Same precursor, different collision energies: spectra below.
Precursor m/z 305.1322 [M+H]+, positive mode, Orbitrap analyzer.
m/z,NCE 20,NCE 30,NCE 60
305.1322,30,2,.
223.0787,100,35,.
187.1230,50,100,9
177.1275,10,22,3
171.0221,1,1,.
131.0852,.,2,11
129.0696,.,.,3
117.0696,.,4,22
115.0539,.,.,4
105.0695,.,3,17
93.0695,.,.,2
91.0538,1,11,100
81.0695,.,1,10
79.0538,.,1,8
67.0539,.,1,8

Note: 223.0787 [C12H15O2S+] is the top peak at low CE, replaced by 91.0538 [C7H7+] once the energy is high.
What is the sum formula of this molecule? C16H20N2O2S. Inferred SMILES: Cc1ccn(S(=O)(=O)c2ccc(C3CCCCC3)cc2)n1.
